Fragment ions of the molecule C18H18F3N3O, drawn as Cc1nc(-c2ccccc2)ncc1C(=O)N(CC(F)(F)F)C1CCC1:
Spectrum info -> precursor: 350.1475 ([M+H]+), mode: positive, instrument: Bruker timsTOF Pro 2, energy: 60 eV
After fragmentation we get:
66.034	35	C4H4N+
77.038	11	C6H5+
94.029	99	C5H4NO+
104.050	59
115.055	42
117.057	14
124.037	14	C4H5F3N+
142.066	100	C7H9FNO+
169.077	75
174.053	12
197.071	50	C12H9N2O+
202.048	21
